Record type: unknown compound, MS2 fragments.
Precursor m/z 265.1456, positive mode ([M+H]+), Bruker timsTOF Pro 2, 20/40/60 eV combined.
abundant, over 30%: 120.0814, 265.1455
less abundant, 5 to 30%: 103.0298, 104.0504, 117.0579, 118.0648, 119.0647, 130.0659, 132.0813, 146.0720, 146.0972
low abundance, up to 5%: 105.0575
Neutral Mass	264.1375
Formula	C16H16N4
Rdbe	11
Groups	aniline nitrogen, nitrile, pyridine, piperidine
Smiles	N#Cc1ccc(N2CCCC(c3ccncc3)C2)nc1
